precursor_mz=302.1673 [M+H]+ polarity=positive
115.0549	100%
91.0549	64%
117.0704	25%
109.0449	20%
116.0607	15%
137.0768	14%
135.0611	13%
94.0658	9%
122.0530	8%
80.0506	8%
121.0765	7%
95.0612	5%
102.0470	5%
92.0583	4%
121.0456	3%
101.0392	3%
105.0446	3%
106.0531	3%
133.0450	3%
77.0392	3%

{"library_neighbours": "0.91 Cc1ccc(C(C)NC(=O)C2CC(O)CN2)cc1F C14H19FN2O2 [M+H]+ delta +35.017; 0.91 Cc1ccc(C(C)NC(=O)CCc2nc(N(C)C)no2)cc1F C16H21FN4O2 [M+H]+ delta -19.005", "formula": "C17H20FN3O", "fragments": "137.0768 C9H10F+, 117.0704 C9H9+, 109.0449 C7H6F+", "smiles": "Cc1ccc(C(C)NC(=O)c2cn(C)nc2C2CC2)cc1F", "instrument": "Bruker timsTOF Pro 2", "collision_energy": "60 eV", "ccs": "172.2"}
